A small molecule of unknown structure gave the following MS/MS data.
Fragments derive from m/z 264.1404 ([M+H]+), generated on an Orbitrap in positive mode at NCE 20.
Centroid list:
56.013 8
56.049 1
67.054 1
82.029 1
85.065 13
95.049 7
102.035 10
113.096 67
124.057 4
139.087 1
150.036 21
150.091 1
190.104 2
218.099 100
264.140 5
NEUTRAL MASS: 263.1333
PRECURSOR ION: C12H20F2NO3+
FRAGMENTS: 218.099 C10H14F2NO2+, 150.036 C5H6F2NO2+, 113.096 C7H13O+, 102.035 C4H5FNO+, 85.065 C5H9O+
NEUTRAL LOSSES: C2H6O (ethanol) to 218.099
FORMULA: C12H19F2NO3
RDBE: 3
GROUPS: amide
SMILES: CCOC1(C(=O)N2CC(OC(F)F)C2)CCCC1
